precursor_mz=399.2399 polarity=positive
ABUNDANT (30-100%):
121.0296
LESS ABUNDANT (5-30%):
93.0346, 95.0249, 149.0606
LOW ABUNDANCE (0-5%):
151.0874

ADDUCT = [M+H]+
NEUTRAL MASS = 398.2318
CANDIDATE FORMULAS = C22H30N4O3 (+2.1 ppm), C17H39ClN4S2 (+5.4 ppm), C17H36F2N4S2 (-5.8 ppm), C22H33ClF2N2 (+6.5 ppm), C16H35ClN4O5 (+7.6 ppm); 60 CHNOPSFCl formulas within 10 ppm
FORMULA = C22H30N4O3
PRECURSOR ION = C22H31N4O3+
GROUPS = amide; benzene ring; piperidine; pyrazole
SMILES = CCOc1ccc(C(=O)N2CCC(NC(=O)c3cnn(CC(C)C)c3)CC2)cc1
INSTRUMENT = Bruker timsTOF Pro 2
COLLISION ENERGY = 60 eV
CCS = 211.4
